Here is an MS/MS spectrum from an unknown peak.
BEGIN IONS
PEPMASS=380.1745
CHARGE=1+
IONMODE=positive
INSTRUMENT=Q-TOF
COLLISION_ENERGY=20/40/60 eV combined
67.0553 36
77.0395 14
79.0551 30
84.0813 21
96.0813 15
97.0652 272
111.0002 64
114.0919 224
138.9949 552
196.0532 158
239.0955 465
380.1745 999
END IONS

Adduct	[M+H]+
Precursor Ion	C19H27ClN3O3+
Fragments	239.0955 C12H16ClN2O+; 196.0532 C10H11ClNO+; 138.9949 C7H4ClO+; 114.0919 C6H12NO+; 111.0002 C6H4Cl+; 97.0652 C6H9O+; 67.0553 C5H7+
Formula	C19H26ClN3O3
Groups	amide; primary amine; benzene ring; aryl chloride
Smiles	C1CCN(C(=O)C(N)C2CCOCC2)CCN1C(=O)c1ccc(Cl)cc1
